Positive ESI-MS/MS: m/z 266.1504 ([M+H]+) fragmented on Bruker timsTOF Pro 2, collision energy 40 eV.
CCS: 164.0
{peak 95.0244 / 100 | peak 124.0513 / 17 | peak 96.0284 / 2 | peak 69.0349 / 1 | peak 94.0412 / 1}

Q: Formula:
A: C13H19N3O3
Q: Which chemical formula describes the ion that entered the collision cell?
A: C13H20N3O3+
Q: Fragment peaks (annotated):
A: 124.0513 C5H6N3O+, 95.0244 C4H3N2O+
Q: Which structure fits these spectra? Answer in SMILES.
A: CC(CNC(=O)c1ccnn1C1CCCC1)C(=O)O
Q: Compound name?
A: 3-[(1-cyclopentyl-1H-pyrazol-5-yl)formamido]-2-methylpropanoic acid
